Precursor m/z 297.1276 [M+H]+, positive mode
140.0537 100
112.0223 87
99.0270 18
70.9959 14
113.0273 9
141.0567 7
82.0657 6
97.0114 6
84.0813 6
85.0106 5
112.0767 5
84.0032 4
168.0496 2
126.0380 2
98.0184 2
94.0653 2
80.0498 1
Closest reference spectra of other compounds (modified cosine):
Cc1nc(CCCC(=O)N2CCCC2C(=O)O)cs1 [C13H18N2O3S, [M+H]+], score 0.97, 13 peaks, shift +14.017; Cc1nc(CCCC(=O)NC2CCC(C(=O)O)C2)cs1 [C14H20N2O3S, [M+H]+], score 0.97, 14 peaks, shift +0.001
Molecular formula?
C14H20N2O3S
What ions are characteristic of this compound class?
84.0813 = tetrahydropyridinium (piperidine type)
Assigned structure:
Cc1nc(CCCC(=O)N2CCC(C(=O)O)CC2)cs1
Assigned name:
1-[4-(2-methyl-1,3-thiazol-4-yl)butanoyl]piperidine-4-carboxylic acid
Which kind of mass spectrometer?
Bruker timsTOF Pro 2
CE:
60 eV
Collision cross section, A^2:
169.7
